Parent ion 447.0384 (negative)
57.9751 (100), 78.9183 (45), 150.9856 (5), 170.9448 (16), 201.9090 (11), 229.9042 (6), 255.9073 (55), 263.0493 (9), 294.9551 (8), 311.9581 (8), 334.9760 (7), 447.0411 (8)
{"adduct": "[M-H]-", "formula": "C20H21BrN2O3S", "fragments": "255.9073 C8H3BrNO2S-; 78.9183 Br-; 57.9751 CNS-", "diagnostic_ions": "78.9183 = bromide", "name": "3-bromo-N-(4-morpholinylcarbothioyl)-4-(2-phenylethoxy)benzamide", "smiles": "O=C(NC(=S)N1CCOCC1)c1ccc(OCCc2ccccc2)c(Br)c1", "instrument": "Orbitrap ID-X", "collision_energy": "NCE 45"}
